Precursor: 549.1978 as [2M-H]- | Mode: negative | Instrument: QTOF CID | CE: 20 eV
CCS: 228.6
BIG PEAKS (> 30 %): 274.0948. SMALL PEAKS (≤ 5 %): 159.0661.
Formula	C12H13N5O3
Fragments	274.0948 C12H12N5O3-
